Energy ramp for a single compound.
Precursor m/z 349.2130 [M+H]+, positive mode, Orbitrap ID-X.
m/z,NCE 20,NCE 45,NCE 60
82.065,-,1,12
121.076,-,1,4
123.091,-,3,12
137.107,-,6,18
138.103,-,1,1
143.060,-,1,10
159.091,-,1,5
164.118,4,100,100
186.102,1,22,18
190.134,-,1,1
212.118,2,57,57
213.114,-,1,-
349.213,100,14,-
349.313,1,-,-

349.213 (C20H25N6+) dominates at low energy and 164.118 (C9H14N3+) at high energy.
Fragments	212.118 C13H14N3+, 186.102 C11H12N3+, 164.118 C9H14N3+, 143.060 C9H7N2+, 123.091 C7H11N2+
Formula	C20H24N6
Smiles	Cc1nc(C)c(C)c(N2CCN(c3nc4ccccc4nc3C)CC2)n1
